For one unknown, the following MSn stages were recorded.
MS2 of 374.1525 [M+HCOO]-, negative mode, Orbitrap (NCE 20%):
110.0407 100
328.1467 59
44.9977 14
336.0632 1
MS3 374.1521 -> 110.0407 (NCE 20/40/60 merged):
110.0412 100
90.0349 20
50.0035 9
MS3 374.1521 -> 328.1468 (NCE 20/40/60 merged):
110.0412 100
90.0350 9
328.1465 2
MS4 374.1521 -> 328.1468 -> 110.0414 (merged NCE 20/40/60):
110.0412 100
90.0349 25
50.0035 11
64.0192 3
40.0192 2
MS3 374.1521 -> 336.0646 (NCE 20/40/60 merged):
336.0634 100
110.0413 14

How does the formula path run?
C19H21FN3O4- -(C13H16N2O4)-> C6H5FN-
C19H21FN3O4- -(CH2O2)-> C18H19FN3O2- -(C12H14N2O2)-> C6H5FN-
FORMULA	C18H20FN3O2
SMILES	COc1ccccc1N1CCC(NC(=O)Nc2cccc(F)c2)C1
